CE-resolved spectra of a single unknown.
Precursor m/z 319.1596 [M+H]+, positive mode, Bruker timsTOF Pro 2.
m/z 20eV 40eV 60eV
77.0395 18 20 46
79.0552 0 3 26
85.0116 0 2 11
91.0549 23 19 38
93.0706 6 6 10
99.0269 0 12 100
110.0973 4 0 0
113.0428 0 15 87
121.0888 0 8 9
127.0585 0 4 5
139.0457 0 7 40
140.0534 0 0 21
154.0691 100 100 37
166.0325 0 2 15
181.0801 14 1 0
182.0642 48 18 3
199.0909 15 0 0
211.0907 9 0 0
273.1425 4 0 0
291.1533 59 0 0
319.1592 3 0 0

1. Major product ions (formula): 291.1533 C16H23N2OS+; 199.0909 C9H15N2OS+; 182.0642 C9H12NOS+; 181.0801 C9H13N2S+; 166.0325 C8H8NOS+; 154.0691 C8H12NS+; 140.0534 C7H10NS+; 139.0457 C7H9NS+
2. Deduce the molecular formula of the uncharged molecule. C16H22N4OS
3. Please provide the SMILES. C#CCCC1(CCNC(=O)Cc2nc(C(C)C)c(C)s2)N=N1
